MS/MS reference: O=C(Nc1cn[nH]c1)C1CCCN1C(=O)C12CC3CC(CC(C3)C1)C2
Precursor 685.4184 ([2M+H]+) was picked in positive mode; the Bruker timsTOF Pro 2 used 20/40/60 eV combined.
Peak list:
Peak m/z: 135.1171,163.1124,232.1700,260.1648,343.2130
I(rel): 36.8,5.8,26.1,100.0,65.3
ion: C10H15+,C11H15O+,C15H22NO+,C16H22NO2+,C19H27N4O2+
Ion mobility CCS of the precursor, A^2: 271.1
